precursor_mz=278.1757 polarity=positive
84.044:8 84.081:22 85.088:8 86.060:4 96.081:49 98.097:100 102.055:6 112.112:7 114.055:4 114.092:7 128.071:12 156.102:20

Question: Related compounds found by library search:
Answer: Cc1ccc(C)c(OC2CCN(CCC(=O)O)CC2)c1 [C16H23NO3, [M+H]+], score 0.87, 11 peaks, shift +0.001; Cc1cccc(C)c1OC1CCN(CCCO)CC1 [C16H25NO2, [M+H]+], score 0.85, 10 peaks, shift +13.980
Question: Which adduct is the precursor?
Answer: [M+H]+
Question: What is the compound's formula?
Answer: C16H23NO3
Question: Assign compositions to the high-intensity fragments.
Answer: 156.102 C8H14NO2+; 128.071 C6H10NO2+; 98.097 C6H12N+; 96.081 C6H10N+; 84.081 C5H10N+
Question: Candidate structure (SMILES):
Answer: Cc1cccc(C)c1OC1CCN(CCC(=O)O)CC1
Question: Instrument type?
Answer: Bruker timsTOF Pro 2
Question: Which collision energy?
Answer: 40 eV
Question: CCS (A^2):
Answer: 168.4
